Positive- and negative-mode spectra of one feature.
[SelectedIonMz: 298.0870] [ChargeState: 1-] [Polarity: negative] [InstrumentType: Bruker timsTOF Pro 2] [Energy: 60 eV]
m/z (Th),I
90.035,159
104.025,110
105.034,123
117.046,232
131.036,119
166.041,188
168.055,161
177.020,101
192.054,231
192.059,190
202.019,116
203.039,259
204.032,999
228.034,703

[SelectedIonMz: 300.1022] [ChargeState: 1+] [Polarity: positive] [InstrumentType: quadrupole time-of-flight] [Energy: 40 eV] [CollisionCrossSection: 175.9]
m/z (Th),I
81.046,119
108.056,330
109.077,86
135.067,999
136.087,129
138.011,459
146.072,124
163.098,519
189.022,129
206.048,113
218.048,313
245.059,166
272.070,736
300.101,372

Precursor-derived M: 299.0943 from 298.0870 as [M-H]-, 299.0949 from 300.1022 as [M+H]+.
Formula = C15H14ClN5
Fragments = from the [M+H]+ precursor, 272.070 C13H11ClN5+, 206.048 C10H9ClN3+, 189.022 C10H6ClN2+, 108.056 C5H6N3+, 81.046 C4H5N2+
Smiles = CCn1cc(Nc2ccnc(-c3cccc(Cl)c3)n2)cn1
Name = 2-(3-chlorophenyl)-N-(1-ethyl-1H-pyrazol-4-yl)pyrimidin-4-amine
